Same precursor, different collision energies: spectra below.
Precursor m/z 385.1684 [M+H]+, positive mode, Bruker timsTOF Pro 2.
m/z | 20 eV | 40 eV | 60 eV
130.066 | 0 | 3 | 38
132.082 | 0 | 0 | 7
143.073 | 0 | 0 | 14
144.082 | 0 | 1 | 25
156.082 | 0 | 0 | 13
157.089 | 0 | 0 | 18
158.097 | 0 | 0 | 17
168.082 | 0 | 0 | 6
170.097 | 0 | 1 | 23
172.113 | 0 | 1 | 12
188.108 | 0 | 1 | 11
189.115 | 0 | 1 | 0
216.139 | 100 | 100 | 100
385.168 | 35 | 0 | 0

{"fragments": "216.139 C14H18NO+, 188.108 C12H14NO+, 172.113 C12H14N+, 170.097 C12H12N+, 158.097 C11H12N+, 157.089 C11H11N+, 156.082 C11H10N+, 144.082 C10H10N+", "formula": "C22H25ClN2O2", "smiles": "c1cccc(CNC(=O)C(C)N2CC3(CCOCC3)c3ccccc32)c1Cl", "name": "N-[(2-chlorophenyl)methyl]-2-{1,2-dihydrospiro[indole-3,4'-oxan]-1-yl}propanamide"}
